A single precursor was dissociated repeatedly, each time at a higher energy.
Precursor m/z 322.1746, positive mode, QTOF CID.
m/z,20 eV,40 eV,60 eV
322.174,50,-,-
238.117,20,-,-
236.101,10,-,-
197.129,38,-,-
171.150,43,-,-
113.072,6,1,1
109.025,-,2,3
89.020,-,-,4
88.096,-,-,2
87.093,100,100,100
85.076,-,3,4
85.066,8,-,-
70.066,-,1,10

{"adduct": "[M+H]+", "fragments": "238.117 C9H15F3N3O+, 236.101 C9H13F3N3O+, 197.129 C10H17N2O2+, 171.150 C9H19N2O+, 87.093 C4H11N2+, 70.066 C4H8N+", "formula": "C14H22F3N3O2", "smiles": "C1CN(C(=O)NC2(C(F)(F)F)CC2)CCN1C(=O)C(C)(C)C", "name": "4-(2,2-dimethylpropanoyl)-N-[1-(trifluoromethyl)cyclopropyl]piperazine-1-carboxamide"}
